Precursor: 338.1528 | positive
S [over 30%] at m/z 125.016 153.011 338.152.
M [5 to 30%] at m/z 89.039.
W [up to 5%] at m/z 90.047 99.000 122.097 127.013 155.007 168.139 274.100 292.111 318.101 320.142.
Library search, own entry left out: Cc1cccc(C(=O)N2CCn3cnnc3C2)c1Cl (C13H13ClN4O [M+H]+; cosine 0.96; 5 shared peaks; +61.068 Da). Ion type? [M+H]+. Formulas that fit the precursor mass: C15H25ClFNO4 (-0.3 ppm), C18H24ClNO3 (+3.1 ppm), C14H28NO4PS (-6.4 ppm); 48 CHNOPSFCl formulas within 10 ppm. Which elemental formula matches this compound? C18H24ClNO3. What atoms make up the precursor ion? C18H25ClNO3+. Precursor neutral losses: C2H6O (ethanol) to 292.111. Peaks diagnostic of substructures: 125.016 = chlorobenzyl. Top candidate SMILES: C1C(O)C2(CCN(C(=O)c3cccc(Cl)c3C)CC2)C1OCC. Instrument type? Bruker timsTOF Pro 2. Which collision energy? stepped 20/40/60 eV. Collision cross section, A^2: 181.1.
